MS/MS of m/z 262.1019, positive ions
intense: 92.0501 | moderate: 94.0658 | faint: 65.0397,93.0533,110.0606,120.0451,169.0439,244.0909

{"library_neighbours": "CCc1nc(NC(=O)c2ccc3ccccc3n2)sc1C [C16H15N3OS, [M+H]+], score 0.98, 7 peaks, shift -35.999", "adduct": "[M+H]+", "formula": "C13H15N3OS", "fragments": "244.0909 C13H14N3S+, 94.0658 C6H8N+, 92.0501 C6H6N+", "groups": "amide; pyridine; thiazole", "smiles": "CCc1nc(NC(=O)c2cccc(C)n2)sc1C", "instrument": "Bruker timsTOF Pro 2", "collision_energy": "40 eV", "ccs": "159.2"}
